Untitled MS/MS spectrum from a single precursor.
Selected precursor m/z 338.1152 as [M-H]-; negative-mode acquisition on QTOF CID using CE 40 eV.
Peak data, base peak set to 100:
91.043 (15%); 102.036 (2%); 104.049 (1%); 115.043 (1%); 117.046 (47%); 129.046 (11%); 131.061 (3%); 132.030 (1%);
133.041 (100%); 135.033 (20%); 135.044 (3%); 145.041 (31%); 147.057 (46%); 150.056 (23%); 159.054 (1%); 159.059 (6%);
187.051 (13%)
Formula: C18H17N3O4
Smiles: COC(=O)c1cccc(NCC(=O)N2CC(=O)Nc3ccccc32)c1
Name: methyl 3-{[2-oxo-2-(3-oxo-1,2,3,4-tetrahydroquinoxalin-1-yl)ethyl]amino}benzoate
